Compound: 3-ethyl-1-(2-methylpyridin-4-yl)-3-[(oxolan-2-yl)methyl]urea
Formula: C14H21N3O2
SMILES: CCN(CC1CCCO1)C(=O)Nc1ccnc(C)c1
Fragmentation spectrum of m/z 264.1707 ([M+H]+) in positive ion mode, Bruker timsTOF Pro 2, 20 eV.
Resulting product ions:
85.066 2 C5H9O+
128.108 8 C7H14NO+
130.123 59 C7H16NO+
135.056 100 C7H7N2O+
156.103 19 C8H14NO2+
264.171 64 C14H22N3O2+
CCS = 163.8
